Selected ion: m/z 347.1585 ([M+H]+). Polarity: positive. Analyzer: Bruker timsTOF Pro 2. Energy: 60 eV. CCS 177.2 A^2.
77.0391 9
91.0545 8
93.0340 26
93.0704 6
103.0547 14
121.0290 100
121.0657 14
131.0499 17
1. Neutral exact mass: 346.1504
2. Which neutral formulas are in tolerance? C13H23ClN6O3 (-2.3 ppm), C16H21F3N2O3 (+2.3 ppm), C18H28ClFOS (-6.1 ppm), C15H29ClF2O2S (-9.4 ppm); 66 CHNOPSFCl formulas within 10 ppm
3. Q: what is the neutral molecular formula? C16H21F3N2O3
4. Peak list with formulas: 103.0547 C8H7+; 93.0704 C7H9+; 93.0340 C6H5O+; 91.0545 C7H7+; 77.0391 C6H5+
5. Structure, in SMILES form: CCOc1ccccc1C(=O)N1CCN(CC(O)C(F)(F)F)CC1
